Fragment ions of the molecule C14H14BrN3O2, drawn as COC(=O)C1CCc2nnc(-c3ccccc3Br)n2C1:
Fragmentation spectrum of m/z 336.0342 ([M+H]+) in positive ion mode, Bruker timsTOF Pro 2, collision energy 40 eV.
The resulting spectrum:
strong (>30%): 276.013 336.035
medium (5-30%): 95.061 181.960 197.095 304.009
CCS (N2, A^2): 162.6
